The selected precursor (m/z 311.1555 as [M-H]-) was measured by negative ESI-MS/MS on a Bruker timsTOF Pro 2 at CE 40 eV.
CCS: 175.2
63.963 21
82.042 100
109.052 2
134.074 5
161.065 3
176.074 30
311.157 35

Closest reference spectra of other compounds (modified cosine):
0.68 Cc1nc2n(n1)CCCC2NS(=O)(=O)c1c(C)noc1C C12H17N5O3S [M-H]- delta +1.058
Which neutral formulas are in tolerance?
C14H24N4O2S (+2.5 ppm), C19H21FN2O (-3.3 ppm), C15H25N2O3P (+8.0 ppm); 28 CHNOPSFCl formulas within 10 ppm
Which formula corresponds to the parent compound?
C14H24N4O2S
Identify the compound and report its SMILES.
Cc1nc2n(n1)CCCC2NS(=O)(=O)CC1CCCCC1
